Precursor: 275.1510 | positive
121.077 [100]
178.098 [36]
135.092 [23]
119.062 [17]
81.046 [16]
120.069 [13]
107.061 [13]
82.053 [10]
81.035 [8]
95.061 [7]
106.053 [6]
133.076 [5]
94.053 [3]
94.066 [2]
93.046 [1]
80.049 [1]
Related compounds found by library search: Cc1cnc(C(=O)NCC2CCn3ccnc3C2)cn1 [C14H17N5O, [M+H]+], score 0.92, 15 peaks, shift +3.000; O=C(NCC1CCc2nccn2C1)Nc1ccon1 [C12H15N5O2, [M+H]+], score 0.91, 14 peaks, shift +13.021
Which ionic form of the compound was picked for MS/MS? [M+H]+
Which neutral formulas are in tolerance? C14H18N4O2 (+2.7 ppm), C11H22ClF3N2 (+5.0 ppm), C9H19ClN8 (+5.8 ppm); 13 CHNOPSFCl formulas within 10 ppm
Anyone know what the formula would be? C14H18N4O2
Interpreted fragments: 178.098 C9H12N3O+; 135.092 C8H11N2+; 121.077 C7H9N2+
Structure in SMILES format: O=C(NCc1ccoc1)NCC1CCn2ccnc2C1
Instrument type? Bruker timsTOF Pro 2
Collision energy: 60 eV
CCS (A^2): 158.1
